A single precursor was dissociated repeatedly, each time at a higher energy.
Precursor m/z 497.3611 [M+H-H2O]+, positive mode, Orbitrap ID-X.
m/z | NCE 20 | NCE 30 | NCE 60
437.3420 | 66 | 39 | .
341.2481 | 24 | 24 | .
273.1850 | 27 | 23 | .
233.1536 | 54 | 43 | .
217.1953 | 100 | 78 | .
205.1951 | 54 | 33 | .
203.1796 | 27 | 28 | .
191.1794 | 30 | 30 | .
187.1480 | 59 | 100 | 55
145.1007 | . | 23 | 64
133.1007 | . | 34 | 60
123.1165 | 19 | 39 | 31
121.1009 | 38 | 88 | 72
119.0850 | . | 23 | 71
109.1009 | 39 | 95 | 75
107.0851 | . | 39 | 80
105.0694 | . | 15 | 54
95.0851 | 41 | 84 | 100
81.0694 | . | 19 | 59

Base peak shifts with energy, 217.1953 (C16H25+) first, then 95.0851 (C7H11+) at the top of the ramp.
Interpreted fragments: 437.3420 C30H45O2+, 341.2481 C23H33O2+, 273.1850 C18H25O2+, 233.1536 C15H21O2+, 217.1953 C16H25+, 205.1951 C15H25+, 203.1796 C15H23+, 191.1794 C14H23+. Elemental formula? C32H50O5. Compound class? Lipids and lipid-like molecules / Prenol lipids. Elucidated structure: CC(=O)OC1CCC2(C)C(CCC3(C)C2C(O)C=C2C4C(C)C(C)CCC4(C)CCC23C)C1(C)C(=O)O. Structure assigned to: 3-O-acetyl-11-hydroxy-beta-boswellic acid. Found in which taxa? Boswellia sacra.
